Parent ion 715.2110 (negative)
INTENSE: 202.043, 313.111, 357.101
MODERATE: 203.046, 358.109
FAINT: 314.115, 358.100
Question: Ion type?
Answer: [2M-H]-
Question: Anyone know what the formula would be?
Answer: C19H19ClN2O3
Question: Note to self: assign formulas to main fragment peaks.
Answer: 357.101 C19H18ClN2O3-, 313.111 C18H18ClN2O-, 202.043 C12H9ClN-
Question: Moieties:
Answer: carboxylic acid, amide, benzene ring, pyridine, piperidine, aryl chloride
Question: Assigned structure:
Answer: O=C(O)C1CCN(C(=O)c2cc(C3CC3)nc3ccc(Cl)cc23)CC1
Question: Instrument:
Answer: Bruker timsTOF Pro 2
Question: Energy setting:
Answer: 60 eV
Question: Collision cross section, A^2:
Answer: 265.6
